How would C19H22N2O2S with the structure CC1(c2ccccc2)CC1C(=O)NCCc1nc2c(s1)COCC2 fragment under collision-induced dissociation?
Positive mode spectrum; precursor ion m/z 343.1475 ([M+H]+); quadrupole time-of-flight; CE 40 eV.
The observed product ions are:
less abundant [5-30%]:
185.075
abundant [30-100%]:
168.048 141.070 131.086 144.057 159.081 138.038 156.048
Ion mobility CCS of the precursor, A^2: 187.4
